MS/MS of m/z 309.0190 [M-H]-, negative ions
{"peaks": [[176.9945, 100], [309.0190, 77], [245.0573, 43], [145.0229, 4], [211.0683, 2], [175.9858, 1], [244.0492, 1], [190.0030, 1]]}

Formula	C10H12F2N2O3S2
Groups	sulfone, thioether, pyrimidine
Smiles	O=S1(=O)CC(CCSc2nc(O)cc(C(F)F)n2)C1
Instrument	Bruker timsTOF Pro 2
Collision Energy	stepped 20/40/60 eV
Ccs	162.8
